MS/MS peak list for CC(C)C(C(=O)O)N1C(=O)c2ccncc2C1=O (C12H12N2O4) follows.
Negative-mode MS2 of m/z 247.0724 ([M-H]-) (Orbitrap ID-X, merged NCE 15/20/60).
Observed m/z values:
>30%: 160.0276
5-30%: 203.0822
<5%: 161.0355
